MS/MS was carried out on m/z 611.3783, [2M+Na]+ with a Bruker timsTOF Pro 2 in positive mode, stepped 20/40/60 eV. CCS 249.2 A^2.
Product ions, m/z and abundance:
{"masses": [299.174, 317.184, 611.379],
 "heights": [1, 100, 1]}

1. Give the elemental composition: C16H26N2O3
2. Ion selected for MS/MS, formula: C32H52N4NaO6+
